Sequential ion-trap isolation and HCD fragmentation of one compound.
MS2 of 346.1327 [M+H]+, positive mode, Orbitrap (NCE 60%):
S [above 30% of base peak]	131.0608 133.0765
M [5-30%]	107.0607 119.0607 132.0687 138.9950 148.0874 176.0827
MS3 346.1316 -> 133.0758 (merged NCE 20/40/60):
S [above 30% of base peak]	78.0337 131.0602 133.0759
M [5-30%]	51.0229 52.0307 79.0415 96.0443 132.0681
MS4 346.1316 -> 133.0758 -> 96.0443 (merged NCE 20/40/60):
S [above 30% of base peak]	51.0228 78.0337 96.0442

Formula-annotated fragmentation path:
C18H21ClN3O2+ -(C10H12ClNO2)-> C8H9N2+
Formula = C18H20ClN3O2
Smiles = CC(C)(Oc1ccc(Cl)cc1)C(=O)NC1CN(c2ccccn2)C1
Name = 2-(4-chlorophenoxy)-2-methyl-N-[1-(pyridin-2-yl)azetidin-3-yl]propanamide
